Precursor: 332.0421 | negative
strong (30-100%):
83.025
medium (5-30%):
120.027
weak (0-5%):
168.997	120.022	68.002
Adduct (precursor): [M-H]-. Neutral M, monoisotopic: 333.0492. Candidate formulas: C13H11ClF3N3O2 (+0.6 ppm), C9H13F2NO10 (-4.1 ppm), C11H16ClF3NO3P (-4.4 ppm), C8H16FN3O6S2 (+8.8 ppm), C8H18Cl2N5O3P (-9.2 ppm); 84 CHNOPSFCl formulas within 10 ppm. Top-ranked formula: C13H11ClF3N3O2. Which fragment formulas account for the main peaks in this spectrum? 120.027 C4H4F2NO-, 83.025 C3H3N2O-. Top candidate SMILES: Cc1nc(C(NC(=O)C(C)(F)F)c2ccc(Cl)c(F)c2)no1. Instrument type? Bruker timsTOF Pro 2. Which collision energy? 60 eV. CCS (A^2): 173.5.
